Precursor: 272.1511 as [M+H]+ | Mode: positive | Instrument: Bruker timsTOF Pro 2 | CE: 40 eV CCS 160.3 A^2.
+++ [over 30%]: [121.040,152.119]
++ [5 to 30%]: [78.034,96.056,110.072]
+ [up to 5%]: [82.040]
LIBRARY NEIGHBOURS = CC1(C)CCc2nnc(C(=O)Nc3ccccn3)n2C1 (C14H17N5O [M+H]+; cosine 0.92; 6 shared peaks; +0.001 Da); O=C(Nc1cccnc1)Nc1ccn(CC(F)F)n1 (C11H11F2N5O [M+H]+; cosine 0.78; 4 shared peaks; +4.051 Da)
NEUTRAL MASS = 271.1433
FORMULA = C14H17N5O
FRAGMENTS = 152.119 C8H14N3+, 121.040 C6H5N2O+, 110.072 C5H8N3+, 96.056 C4H6N3+, 82.040 C3H4N3+, 78.034 C5H4N+
RDBE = 9
SMILES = O=C(Nc1ccccn1)c1nnc2n1CCCCCC2
